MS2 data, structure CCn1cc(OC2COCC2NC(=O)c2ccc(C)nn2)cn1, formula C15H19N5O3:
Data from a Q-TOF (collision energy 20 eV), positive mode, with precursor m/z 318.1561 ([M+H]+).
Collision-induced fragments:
# intense [30-100%]
318.156, 181.098
# moderate [5-30%]
300.146, 138.067, 176.083, 163.088, 206.093, 125.072
# faint [0-5%]
151.088, 224.104, 192.078, 188.082, 150.067, 121.040, 162.067, 153.067
Ion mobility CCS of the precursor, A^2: 172.4
